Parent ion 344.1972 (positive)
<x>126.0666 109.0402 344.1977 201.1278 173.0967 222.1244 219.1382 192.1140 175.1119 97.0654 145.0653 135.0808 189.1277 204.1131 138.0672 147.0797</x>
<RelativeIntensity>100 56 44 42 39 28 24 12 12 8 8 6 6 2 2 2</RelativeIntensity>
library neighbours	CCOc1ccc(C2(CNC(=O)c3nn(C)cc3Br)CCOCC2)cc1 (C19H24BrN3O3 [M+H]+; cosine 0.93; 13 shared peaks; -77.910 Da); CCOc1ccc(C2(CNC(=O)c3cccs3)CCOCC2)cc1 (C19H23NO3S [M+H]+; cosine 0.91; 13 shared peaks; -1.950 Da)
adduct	[M+H]+
formula	C19H25N3O3
smiles	CCOc1ccc(C2(CNC(=O)c3ccn(C)n3)CCOCC2)cc1
instrument	Bruker timsTOF Pro 2
collision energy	20 eV
ccs	186.7
